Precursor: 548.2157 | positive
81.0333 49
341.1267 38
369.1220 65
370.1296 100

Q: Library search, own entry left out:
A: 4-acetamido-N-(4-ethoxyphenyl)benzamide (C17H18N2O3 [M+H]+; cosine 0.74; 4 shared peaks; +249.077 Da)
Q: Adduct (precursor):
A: [M+Na]+
Q: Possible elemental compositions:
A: C31H31N3O5 (+0.2 ppm), C25H33F2N3O7 (-4.1 ppm), C31H31F4NO2 (-5.0 ppm); 156 CHNOPSFCl formulas within 5 ppm
Q: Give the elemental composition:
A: C31H31N3O5
Q: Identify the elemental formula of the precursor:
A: C31H31N3NaO5+
Q: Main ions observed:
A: 369.1220 C21H18N2NaO3+, 341.1267 C20H18N2NaO2+, 81.0333 C5H5O+
Q: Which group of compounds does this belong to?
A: Benzodiazines
Q: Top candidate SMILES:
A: COc1ccc(C2Nc3ccccc3C(=O)N2Cc2ccco2)cc1COc1c(C)cc(NC(C)=O)cc1C
Q: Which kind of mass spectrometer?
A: Orbitrap ID-X
Q: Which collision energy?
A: NCE 45
